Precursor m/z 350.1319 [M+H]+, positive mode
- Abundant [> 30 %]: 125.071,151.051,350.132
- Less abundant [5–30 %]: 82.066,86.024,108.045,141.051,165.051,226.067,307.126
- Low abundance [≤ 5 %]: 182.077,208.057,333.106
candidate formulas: C12H15N9O4 (-0.2 ppm), C20H19N3OS (-0.7 ppm), C17H17F2N3O3 (+2.4 ppm), C25H16FN (-5.9 ppm), C14H21F2N3O3S (-7.3 ppm); 75 CHNOPSFCl formulas within 10 ppm
formula: C17H17F2N3O3
precursor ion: C17H18F2N3O3+
neutral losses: CHNO (isocyanic acid) to 307.126
groups: amide, alcohol, benzene ring, pyrrolidine, aryl fluoride
smiles: Cn1cc(C(N)=O)cc1C(=O)N1CC(O)CC1c1ccc(F)c(F)c1
instrument: Bruker timsTOF Pro 2
collision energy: 20 eV
ccs: 179.2
